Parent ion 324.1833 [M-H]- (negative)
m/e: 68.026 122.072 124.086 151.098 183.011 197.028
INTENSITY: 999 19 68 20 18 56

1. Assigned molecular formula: C18H23N5O
2. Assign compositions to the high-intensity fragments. 68.026 C2H2N3-
3. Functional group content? urea, benzene ring, piperidine
4. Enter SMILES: O=C(NCc1ccc(C2CC2)cc1)N1CCCC(n2cncn2)C1
5. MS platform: Bruker timsTOF Pro 2
6. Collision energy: 60 eV
7. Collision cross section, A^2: 187.8
